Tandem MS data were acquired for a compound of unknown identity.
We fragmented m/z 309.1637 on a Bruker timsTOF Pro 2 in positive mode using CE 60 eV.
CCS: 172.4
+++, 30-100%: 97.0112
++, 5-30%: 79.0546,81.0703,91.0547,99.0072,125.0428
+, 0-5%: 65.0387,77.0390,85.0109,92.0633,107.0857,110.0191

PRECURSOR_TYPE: [M+H]+
MolecularFormula: C16H24N2O2S
Best-matching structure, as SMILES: CCC(NC(=O)NC1CCCC2OCCC12)c1cccs1
